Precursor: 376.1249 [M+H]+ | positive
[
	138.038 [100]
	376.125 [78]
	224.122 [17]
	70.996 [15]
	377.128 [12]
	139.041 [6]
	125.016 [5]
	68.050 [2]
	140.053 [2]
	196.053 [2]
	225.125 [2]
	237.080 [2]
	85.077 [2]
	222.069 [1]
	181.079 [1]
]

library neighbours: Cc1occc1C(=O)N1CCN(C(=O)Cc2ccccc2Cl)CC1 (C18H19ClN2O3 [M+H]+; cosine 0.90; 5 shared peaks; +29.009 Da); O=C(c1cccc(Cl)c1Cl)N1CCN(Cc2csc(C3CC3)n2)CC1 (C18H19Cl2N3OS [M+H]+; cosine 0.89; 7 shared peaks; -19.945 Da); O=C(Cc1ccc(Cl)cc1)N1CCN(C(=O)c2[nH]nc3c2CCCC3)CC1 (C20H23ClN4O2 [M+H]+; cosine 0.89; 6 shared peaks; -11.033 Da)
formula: C19H22ClN3OS
fragments: 224.122 C11H18N3S+, 138.038 C7H8NS+, 125.016 C7H6Cl+
smiles: O=C(Cc1ccccc1Cl)N1CCN(Cc2csc(C3CC3)n2)CC1
instrument: Bruker timsTOF Pro 2
collision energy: stepped 20/40/60 eV
ccs: 189.2
